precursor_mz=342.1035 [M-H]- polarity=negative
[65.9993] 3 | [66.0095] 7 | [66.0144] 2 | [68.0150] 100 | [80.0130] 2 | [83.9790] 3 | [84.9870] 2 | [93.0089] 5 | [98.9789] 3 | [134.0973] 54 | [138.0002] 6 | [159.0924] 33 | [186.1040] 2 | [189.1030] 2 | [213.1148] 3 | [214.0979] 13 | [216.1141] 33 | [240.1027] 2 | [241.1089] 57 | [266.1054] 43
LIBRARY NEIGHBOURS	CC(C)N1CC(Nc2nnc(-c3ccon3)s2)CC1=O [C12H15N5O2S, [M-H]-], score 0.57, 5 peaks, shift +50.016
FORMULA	C16H17N5O2S
RDBE	11
SMILES	Cc1cc(C)c(NC(=O)CNc2nnc(-c3ccon3)s2)c(C)c1
INSTRUMENT	Bruker timsTOF Pro 2
COLLISION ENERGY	40 eV
CCS	187.4
